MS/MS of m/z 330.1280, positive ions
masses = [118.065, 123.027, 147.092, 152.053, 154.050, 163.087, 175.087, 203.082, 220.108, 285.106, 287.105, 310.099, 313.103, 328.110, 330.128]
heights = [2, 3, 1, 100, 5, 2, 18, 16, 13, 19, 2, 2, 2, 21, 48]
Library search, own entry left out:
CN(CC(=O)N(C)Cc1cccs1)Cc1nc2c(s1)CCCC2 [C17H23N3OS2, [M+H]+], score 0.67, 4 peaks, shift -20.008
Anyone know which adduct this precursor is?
[M+H]+
Which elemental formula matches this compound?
C17H19N3O2S
Give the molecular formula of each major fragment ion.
285.106 C16H17N2OS+; 220.108 C11H14N3O2+; 203.082 C11H11N2O2+; 175.087 C10H11N2O+; 152.053 C8H10NS+; 123.027 C7H7S+
Which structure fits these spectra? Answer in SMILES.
NC(=O)C(NC(=O)CN1CCc2sccc2C1)c1ccccc1
Name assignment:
2-phenyl-2-(2-{4H,5H,6H,7H-thieno[3,2-c]pyridin-5-yl}acetamido)acetamide
Instrument:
Bruker timsTOF Pro 2
Energy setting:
20 eV
CCS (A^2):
182.9
